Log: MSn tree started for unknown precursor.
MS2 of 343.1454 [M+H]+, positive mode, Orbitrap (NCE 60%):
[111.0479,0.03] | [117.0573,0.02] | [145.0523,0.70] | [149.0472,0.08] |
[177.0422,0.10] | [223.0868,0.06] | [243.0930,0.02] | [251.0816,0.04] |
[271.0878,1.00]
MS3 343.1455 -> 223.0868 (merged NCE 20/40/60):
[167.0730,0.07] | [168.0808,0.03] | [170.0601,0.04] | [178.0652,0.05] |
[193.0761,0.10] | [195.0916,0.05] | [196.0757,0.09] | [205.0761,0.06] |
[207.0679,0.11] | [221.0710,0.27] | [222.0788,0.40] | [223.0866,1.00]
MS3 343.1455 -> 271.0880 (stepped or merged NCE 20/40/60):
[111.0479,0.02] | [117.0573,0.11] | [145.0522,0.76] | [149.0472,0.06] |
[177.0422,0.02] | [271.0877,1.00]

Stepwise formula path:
C19H20FN2O3+ -(C5H9FO2)-> C14H11N2O+
C19H20FN2O3+ -(C4H8O)-> C15H12FN2O2+
{"formula": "C19H19FN2O3", "smiles": "CC(C)(O)COc1ccc2c(Oc3ccc(N)cc3F)ccnc2c1"}
